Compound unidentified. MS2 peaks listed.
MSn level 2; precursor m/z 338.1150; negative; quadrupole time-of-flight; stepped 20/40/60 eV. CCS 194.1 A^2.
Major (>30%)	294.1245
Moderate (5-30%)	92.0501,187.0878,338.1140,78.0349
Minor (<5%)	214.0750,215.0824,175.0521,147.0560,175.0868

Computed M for [M-H]-: 338.1150 + 1.0073 = 339.1223
Accurate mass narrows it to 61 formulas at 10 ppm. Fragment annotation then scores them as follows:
C11H17N9O2S -0.9 ppm, 100%
C18H17N3O4 +1.1 ppm, 100%
C15H18FN3O5 -2.3 ppm, 100%
C13H18ClN7O2 +3.6 ppm, 100%
C12H18N7O3P +4.1 ppm, 100%
Coverage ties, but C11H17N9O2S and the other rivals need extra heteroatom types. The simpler C18H17N3O4 is right (+1.1 ppm; RDBE 12).
Observed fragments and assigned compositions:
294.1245 C17H16N3O2-, loss of carbon dioxide (CO2)
187.0878 C11H11N2O-, loss of C7H5NO3
92.0501 C6H6N-, loss of C12H10N2O4
78.0349 C5H4N-, loss of C13H12N2O4
Substructures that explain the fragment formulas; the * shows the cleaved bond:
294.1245 *c1ccc(C(=O)NC2CC(C)N(c3ccccc3)C2=O)cn1
187.0878 *NC1CC(C)N(c2ccccc2)C1=O
92.0501 *N(*)c1ccccc1
78.0349 *c1ccc(*)nc1
All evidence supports C18H17N3O4 with the connectivity CC1CC(NC(=O)c2ccc(C(=O)O)nc2)C(=O)N1c1ccccc1.
Isomeric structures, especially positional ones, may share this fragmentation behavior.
